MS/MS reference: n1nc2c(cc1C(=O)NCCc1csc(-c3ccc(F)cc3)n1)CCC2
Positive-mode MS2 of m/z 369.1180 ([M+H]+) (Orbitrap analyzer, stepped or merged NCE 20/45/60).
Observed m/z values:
abundant [over 30%]: 85.011	206.044	369.118
less abundant [5 to 30%]: 44.979	92.049	119.060	121.076	122.040	164.082	176.082	249.050
